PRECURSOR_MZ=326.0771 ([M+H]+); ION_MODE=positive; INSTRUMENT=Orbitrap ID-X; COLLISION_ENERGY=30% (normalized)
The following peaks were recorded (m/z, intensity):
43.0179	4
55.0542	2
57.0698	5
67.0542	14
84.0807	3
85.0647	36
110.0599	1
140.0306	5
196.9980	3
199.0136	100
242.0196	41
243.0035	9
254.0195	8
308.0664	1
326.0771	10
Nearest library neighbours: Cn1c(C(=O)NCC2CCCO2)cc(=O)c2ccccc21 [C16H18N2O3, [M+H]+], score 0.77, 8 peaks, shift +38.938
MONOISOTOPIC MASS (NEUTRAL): 325.0697
Formulas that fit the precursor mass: C14H13F2N3O2S (+0.5 ppm), C15H17FNO2PS (-1.0 ppm), C16H17ClFNOS (-1.6 ppm), C11H20ClN3O2S2 (+3.9 ppm); 36 CHNOPSFCl formulas within 5 ppm
Elemental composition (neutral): C14H13F2N3O2S
Composition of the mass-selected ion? C14H14F2N3O2S+
Which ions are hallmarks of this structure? 57.0698 = butyl cation
Can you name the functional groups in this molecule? amide; benzene ring; aryl fluoride
Can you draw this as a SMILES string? O=C(NCC1CCCO1)c1nnc(-c2c(F)cccc2F)s1
